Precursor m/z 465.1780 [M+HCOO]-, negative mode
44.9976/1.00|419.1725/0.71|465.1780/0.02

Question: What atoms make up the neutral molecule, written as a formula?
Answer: C23H24N4O4
Question: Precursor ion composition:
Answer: C24H25N4O6-
Question: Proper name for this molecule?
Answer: N-[(2H-1,3-BENZODIOXOL-5-YL)METHYL]-1-[3-(2-METHYLPHENYL)-1,2,4-OXADIAZOL-5-YL]PIPERIDINE-4-CARBOXAMIDE
Question: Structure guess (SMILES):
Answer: Cc1ccccc1-c1noc(N2CCC(C(=O)NCc3ccc4c(c3)OCO4)CC2)n1
Question: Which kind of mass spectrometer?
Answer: Orbitrap ID-X
Question: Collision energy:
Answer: NCE 15
